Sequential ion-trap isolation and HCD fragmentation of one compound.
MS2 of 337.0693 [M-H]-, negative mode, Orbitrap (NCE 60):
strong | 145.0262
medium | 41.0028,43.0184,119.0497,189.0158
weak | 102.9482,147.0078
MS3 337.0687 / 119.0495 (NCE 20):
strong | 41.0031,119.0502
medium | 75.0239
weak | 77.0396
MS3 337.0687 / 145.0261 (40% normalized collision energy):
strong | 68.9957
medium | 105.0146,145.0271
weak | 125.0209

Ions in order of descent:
C17H12F3O4-, minus C9H5F3O3 gives C8H7O-
C17H12F3O4-, minus C10H8O4 gives C7H4F3-
FORMULA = C17H13F3O4
SMILES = CC(OC(=O)c1ccccc1C(=O)O)c1ccccc1C(F)(F)F
